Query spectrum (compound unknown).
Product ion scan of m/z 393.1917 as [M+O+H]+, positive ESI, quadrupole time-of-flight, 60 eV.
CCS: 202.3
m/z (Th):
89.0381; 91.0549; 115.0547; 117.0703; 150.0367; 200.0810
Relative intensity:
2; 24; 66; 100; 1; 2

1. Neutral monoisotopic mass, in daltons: 376.1899
2. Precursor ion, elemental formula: C22H25N4O3+
3. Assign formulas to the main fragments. 117.0703 C9H9+, 115.0547 C9H7+, 91.0549 C7H7+
4. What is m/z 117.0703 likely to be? C9H9+
5. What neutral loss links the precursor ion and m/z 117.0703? C13H16N4O3
6. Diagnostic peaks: 91.0549 = benzyl/tropylium
7. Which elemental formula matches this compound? C22H24N4O2
8. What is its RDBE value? 13
9. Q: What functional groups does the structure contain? methoxy, tertiary amine, benzene ring, pyridine, piperidine
10. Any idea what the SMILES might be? COC1(c2nc(-c3ccccn3)no2)CCN(CC=Cc2ccccc2)CC1
